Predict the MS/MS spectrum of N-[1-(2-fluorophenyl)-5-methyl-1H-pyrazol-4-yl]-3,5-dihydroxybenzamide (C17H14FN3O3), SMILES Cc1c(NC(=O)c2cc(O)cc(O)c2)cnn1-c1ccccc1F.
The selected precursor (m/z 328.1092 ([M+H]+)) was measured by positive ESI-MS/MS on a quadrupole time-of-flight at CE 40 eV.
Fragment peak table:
**above 30% of base peak** 109.029 137.024
**5-30%** 81.034 136.056
**below 5%** 148.057 175.067
